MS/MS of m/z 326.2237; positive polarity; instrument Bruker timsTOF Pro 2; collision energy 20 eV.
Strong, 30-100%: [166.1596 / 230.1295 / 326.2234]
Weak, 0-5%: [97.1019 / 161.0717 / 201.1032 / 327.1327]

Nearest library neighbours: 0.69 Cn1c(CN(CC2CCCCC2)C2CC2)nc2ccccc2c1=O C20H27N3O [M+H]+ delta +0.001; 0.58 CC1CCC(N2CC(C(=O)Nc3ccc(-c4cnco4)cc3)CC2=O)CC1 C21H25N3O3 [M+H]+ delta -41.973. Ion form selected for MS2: [M+H]+. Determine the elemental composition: C20H27N3O. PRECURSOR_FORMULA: C20H28N3O+. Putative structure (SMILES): CC1CCC(N(Cc2nc3ccccc3c(=O)n2C)C2CC2)CC1. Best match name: 2-{[cyclopropyl(4-methylcyclohexyl)amino]methyl}-3-methyl-3,4-dihydroquinazolin-4-one.
